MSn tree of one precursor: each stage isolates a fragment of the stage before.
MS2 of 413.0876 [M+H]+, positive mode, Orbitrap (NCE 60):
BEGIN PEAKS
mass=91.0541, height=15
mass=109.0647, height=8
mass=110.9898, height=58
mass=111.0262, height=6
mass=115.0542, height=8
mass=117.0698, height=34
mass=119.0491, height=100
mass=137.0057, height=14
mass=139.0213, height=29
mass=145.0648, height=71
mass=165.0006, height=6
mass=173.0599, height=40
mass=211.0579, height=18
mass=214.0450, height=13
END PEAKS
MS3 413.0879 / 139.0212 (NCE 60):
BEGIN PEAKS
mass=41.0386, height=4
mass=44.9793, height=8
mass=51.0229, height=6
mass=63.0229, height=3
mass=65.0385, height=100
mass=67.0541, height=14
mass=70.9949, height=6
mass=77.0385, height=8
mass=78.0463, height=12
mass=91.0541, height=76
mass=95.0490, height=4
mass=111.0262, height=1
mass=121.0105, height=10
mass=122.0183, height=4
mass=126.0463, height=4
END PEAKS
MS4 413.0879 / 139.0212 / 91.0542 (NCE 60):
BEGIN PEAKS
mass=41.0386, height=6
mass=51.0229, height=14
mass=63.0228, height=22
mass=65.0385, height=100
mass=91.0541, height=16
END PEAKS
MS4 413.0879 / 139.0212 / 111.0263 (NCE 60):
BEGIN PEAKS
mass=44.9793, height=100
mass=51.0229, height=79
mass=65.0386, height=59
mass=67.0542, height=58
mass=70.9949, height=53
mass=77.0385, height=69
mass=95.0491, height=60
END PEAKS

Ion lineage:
C22H21O4S2+, minus C15H14O3S gives C7H7OS+, minus OS gives C7H7+
C22H21O4S2+, minus C15H14O3S gives C7H7OS+, minus CO gives C6H7S+
Q: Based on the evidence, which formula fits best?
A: C22H20O4S2
Q: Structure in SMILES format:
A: Cc1ccc(C(=O)C(CC(=O)c2ccsc2)S(=O)(=O)c2ccc(C)cc2)cc1
Q: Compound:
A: 1-(4-methylphenyl)-2-[(4-methylphenyl)sulfonyl]-4-(3-thienyl)-1,4-butanedione
